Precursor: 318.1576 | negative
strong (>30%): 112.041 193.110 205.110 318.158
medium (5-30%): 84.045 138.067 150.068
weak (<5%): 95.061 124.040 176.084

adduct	[M-H]-
formula	C15H21N5O3
smiles	CNC(=O)C1CC(=O)N(C2CN(C(=O)c3nc(C)[nH]c3C)C2)C1
instrument	Bruker timsTOF Pro 2
collision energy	stepped 20/40/60 eV
ccs	187.0
